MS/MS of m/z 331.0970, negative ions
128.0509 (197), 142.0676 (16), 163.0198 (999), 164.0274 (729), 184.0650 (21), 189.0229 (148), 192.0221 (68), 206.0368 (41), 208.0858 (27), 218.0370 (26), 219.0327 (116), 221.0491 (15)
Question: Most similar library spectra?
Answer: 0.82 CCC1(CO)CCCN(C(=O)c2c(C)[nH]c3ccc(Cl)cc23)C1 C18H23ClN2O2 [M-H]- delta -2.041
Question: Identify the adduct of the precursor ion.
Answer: [M-H]-
Question: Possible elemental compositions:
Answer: C16H17ClN4O2 (+0.8 ppm), C12H15F3N6S (+3.5 ppm), C18H17FO5 (-5.2 ppm), C12H23F2O4PS (+6.0 ppm), C13H20F4O3S (-8.0 ppm); 81 CHNOPSFCl formulas within 10 ppm
Question: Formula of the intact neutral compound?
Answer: C16H17ClN4O2
Question: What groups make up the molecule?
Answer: amide; urea; benzene ring; indole; aryl chloride
Question: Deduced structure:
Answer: Cc1cc(Cl)cc2cc(C(=O)N3CC(N4CCNC4=O)C3)[nH]c12
Question: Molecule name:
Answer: 1-[1-(5-chloro-7-methyl-1H-indole-2-carbonyl)azetidin-3-yl]imidazolidin-2-one
Question: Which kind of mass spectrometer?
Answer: Bruker timsTOF Pro 2
Question: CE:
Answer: 60 eV
Question: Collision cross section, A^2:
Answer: 182.9
